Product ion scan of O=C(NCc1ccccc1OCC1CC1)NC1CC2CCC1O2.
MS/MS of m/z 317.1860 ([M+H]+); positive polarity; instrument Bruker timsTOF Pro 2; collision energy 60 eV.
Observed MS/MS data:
77.0395 64 C6H5+
79.0551 90 C6H7+
91.0550 100 C7H7+
96.0817 23 C6H10N+
97.0657 28 C6H9O+
103.0548 12 C8H7+
105.0706 54 C8H9+
107.0498 88 C7H7O+
114.0920 32 C6H12NO+
115.0551 9 C9H7+
119.0497 16 C8H7O+
128.0622 10 C10H8+
131.0497 19 C9H7O+
132.0574 10 C9H8O+
133.0650 19 C9H9O+
145.0655 14 C10H9O+
